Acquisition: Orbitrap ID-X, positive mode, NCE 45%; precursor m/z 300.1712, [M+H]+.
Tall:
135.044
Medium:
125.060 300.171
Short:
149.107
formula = C17H21N3O2
diagnostic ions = 135.044 = methylenedioxybenzyl or methoxybenzoyl
smiles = COc1cccc(C(=O)N2CCCC(c3cncn3C)C2)c1
